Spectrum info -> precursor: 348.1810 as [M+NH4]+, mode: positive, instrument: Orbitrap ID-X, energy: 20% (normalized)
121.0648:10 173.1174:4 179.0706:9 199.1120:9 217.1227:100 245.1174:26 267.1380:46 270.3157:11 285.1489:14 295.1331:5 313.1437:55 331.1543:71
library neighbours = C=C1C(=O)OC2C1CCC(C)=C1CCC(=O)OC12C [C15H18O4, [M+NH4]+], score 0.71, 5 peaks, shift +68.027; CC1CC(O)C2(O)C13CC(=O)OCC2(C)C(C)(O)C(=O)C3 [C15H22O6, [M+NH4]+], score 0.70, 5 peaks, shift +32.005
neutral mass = 330.1467
candidate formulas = C11H24ClFN4O4 (+0.5 ppm), C15H18F4N4 (+1.3 ppm), C20H26S2 (-1.3 ppm), C19H22O5 (+1.4 ppm), C20H18N4O (-2.7 ppm); 25 CHNOPSFCl formulas within 5 ppm
formula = C19H22O5
fragments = 331.1543 C19H23O5+; 313.1437 C19H21O4+; 267.1380 C18H19O2+; 245.1174 C15H17O3+; 217.1227 C14H17O2+
class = Prenol lipids / Terpene lactones
np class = Terpenoids / Diterpenoids / Colensane and Clerodane diterpenoids
name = 5'-(furan-3-yl)-4a-hydroxy-4,7-dimethylspiro[5,6,7,8a-tetrahydro-1H-naphthalene-8,3'-oxolane]-2,2'-dione
smiles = O=C1C=C(C)C2(O)CCC(C)C3(CC(c4ccoc4)OC3=O)C2C1
